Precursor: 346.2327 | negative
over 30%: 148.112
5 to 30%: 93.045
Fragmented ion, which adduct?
[M-H]-
Formula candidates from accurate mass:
C20H33N3S (+1.3 ppm), C19H35ClFNO (+2.5 ppm), C18H35FNO2P (+3.0 ppm); 7 CHNOPSFCl formulas within 5 ppm
What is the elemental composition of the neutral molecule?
C20H33N3S
Assigned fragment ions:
148.112 C10H14N-
Hydrogen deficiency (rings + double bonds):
6
Detected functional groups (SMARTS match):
secondary amine; aniline nitrogen; benzene ring; piperidine
Write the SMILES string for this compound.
CCCCc1ccc(NC(=S)NC2CC(C)(C)NC(C)(C)C2)cc1
Instrument:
Orbitrap ID-X
Which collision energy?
60% (normalized)
